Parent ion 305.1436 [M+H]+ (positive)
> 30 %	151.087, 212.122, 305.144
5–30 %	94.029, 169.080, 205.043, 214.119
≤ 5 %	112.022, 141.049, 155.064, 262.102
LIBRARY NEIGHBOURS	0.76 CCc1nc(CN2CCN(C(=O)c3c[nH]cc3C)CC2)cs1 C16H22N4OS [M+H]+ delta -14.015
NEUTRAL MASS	304.1358
FORMULA	C15H20N4OS
SMILES	C(=O)(c1cc[nH]c1)N1CCCN(Cc2csc(C)n2)CC1
INSTRUMENT	Bruker timsTOF Pro 2
COLLISION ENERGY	20 eV
CCS	167.1
